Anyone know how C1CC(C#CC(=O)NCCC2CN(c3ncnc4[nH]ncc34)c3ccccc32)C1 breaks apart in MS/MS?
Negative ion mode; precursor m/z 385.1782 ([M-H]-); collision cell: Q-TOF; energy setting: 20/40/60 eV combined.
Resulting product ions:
Strong (> 30 %): 305.116 [C16H13N6O-], 385.178 [C22H21N6O-], 262.110 [C15H12N5-] | Medium (5–30 %): 234.079 [C13H8N5-], 247.087
